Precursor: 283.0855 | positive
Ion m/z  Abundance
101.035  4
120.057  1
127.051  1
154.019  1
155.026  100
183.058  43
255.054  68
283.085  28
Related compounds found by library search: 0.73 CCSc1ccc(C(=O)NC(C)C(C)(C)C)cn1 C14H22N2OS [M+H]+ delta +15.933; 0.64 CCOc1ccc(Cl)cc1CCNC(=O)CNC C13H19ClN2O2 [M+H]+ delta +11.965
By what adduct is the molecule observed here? [M+H]+
Formulas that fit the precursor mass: C14H10F4N2 (+0.8 ppm), C12H20Cl2O3 (-2.6 ppm), C13H15ClN2O3 (+3.9 ppm), C9H13F3N4OS (+7.1 ppm), C10H19ClN2O3S (-8.0 ppm); 35 CHNOPSFCl formulas within 10 ppm
Molecular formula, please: C13H15ClN2O3
Formula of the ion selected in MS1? C13H16ClN2O3+
Propose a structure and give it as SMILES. N1CC(=O)N(CCc2cc(Cl)ccc2OCC)C1=O
Which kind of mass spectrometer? Bruker timsTOF Pro 2
Collision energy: 20 eV
